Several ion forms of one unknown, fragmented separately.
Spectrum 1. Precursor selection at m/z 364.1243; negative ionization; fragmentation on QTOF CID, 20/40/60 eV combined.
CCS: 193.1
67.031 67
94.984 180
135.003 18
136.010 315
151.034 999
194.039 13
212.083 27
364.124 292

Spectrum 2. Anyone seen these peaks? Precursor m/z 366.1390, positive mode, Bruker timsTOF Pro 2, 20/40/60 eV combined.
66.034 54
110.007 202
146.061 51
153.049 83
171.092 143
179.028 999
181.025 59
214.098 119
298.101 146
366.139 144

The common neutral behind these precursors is 365.1316 from 364.1243 as [M-H]-; 365.1317 from 366.1390 as [M+H]+.
What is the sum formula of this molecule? C19H19N5OS. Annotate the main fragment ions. from the [M+H]+ precursor, 298.101 C16H16N3OS+, 214.098 C12H12N3O+, 179.028 C8H7N2OS+, 171.092 C11H11N2+, 153.049 C7H9N2S+. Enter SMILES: Cc1nn(C)c2sc(C(=O)NCc3ccccc3Cn3cccn3)cc12. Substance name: 1,3-dimethyl-N-({2-[(1H-pyrazol-1-yl)methyl]phenyl}methyl)-1H-thieno[2,3-c]pyrazole-5-carboxamide.
